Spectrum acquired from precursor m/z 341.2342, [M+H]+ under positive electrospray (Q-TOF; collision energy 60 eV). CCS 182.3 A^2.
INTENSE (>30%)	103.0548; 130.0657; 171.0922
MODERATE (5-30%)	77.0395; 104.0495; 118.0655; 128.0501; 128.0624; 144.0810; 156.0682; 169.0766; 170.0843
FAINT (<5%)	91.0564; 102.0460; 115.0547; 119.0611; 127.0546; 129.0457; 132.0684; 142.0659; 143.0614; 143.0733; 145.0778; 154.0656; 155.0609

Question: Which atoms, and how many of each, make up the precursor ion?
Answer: C20H29N4O+
Question: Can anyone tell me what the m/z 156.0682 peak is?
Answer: C10H8N2+
Question: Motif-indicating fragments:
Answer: 77.0395 = phenyl
Question: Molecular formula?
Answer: C20H28N4O
Question: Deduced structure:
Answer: Cc1nn(-c2ccccc2)cc1CNC1CCN(C2CCOC2)CC1
